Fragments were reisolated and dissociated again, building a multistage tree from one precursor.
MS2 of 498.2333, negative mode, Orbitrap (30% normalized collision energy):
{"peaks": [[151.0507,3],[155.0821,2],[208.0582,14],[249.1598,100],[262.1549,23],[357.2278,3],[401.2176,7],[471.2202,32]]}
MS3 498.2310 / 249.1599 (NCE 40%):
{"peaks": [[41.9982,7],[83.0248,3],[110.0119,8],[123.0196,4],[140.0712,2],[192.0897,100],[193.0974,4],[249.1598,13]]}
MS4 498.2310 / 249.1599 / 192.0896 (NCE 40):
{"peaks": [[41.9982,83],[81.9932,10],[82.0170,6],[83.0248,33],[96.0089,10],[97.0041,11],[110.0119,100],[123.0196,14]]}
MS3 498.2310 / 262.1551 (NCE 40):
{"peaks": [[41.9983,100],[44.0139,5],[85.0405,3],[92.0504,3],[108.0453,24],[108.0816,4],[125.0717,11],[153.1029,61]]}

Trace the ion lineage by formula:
C23H31F3N5O4-, minus C9H10F3N3O2 gives C14H21N2O2-, minus C4H9 gives C10H12N2O2-
C23H31F3N5O4-, minus C9H11F3N2O2 gives C14H20N3O2-
Adduct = [M-H]-
Formula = C23H32F3N5O4
Smiles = CC(C)(C)C(NC(=O)C(F)(F)F)C(=O)N1CC2C(C1C(=O)NC(C#N)CC1CCNC1=O)C2(C)C
Name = Nirmatrelvir
